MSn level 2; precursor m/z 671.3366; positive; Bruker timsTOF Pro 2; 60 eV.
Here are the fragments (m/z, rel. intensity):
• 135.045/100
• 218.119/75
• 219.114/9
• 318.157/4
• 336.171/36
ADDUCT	[2M+H]+
NEUTRAL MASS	335.1634
FORMULA	C20H21N3O2
FRAGMENTS	336.171 C20H22N3O2+; 218.119 C13H16NO2+; 135.045 C8H7O2+
GROUPS	amide, alcohol, benzene ring, piperidine, imidazole
SMILES	c12ccccc1ncn2C1CCCN(C(=O)c2cccc(CO)c2)C1
